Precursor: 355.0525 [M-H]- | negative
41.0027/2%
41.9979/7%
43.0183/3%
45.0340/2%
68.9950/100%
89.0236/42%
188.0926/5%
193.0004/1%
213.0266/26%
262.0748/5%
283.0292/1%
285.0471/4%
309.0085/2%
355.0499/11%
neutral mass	356.0596
formula	C13H10F6N2O3
smiles	CCOC(=O)N1C(=O)c2ccccc2NC1(C(F)(F)F)C(F)(F)F
instrument	Orbitrap ID-X
collision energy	merged NCE 15/20/60
